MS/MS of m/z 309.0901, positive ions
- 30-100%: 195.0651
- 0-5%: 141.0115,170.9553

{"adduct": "[M+H]+", "formula": "C14H16N2O4S", "groups": "amide; methoxy; benzene ring; thiazole", "smiles": "COc1cc(C(=O)Nc2nc(C)cs2)cc(OC)c1OC", "instrument": "Orbitrap ID-X", "collision_energy": "NCE 30"}
